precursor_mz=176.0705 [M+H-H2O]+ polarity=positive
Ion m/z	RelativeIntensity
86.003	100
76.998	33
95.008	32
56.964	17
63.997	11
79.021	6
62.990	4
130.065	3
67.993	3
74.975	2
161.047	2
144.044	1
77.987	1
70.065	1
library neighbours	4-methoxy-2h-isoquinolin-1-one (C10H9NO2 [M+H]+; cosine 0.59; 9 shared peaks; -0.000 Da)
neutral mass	193.0739
candidate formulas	C10H11NO3 (-0.5 ppm), C8H13F2NS (+0.6 ppm), C5H12ClN5O (+3.9 ppm)
formula	C10H11NO3
fragments	130.065 C9H8N+, 86.003 C6N+
smiles	C1CCOC1c1cc(C(=O)O)ccn1
instrument	Orbitrap ID-X
collision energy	NCE 60%
